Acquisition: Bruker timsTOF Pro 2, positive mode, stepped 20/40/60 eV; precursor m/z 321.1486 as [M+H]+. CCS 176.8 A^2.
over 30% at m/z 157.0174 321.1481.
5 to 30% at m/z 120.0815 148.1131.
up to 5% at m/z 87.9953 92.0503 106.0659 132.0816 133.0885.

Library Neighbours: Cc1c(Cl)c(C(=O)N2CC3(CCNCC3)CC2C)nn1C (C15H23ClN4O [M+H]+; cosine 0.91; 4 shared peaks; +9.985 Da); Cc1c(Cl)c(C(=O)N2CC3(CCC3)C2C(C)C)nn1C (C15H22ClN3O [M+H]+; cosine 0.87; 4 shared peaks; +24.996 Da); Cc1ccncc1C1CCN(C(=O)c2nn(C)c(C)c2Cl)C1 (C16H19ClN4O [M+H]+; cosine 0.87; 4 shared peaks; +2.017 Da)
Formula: C16H21ClN4O
Fragments: 157.0174 C6H6ClN2O+; 148.1131 C10H14N+; 132.0816 C9H10N+; 120.0815 C8H10N+; 106.0659 C7H8N+
Smiles: Cc1c(Cl)c(C(=O)NCC(c2cccnc2)C(C)C)nn1C
